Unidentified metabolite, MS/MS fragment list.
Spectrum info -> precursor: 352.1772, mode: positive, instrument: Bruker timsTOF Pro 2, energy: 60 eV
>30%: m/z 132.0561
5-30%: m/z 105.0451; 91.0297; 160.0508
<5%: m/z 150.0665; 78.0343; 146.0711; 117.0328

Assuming [M+H]+, subtracting the adduct gives 352.1772 - 1.0073 = 351.1699 Da for the neutral.
Formula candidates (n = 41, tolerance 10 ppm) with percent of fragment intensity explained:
C19H21N5O2 +1.1 ppm, 100%
C16H22FN5O3 -2.1 ppm, 100%
C14H22ClN9 +3.6 ppm, 100%
C17H20F3N5 +8.1 ppm, 100%
C14H19F2N9 -9.2 ppm, 100%
Both C19H21N5O2 and C14H22ClN9 annotate the same product ions, yet the formula is C19H21N5O2 (+1.1 ppm, RDBE 12).
Annotated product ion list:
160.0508 C8H6N3O+, loss of C11H16N2O
132.0561 C7H6N3+, loss of C12H16N2O2
Our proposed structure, CN(C)CC1CN(C(=O)c2ccnc3c2ncn3C)c2ccccc2O1, matches the formula C19H21N5O2.
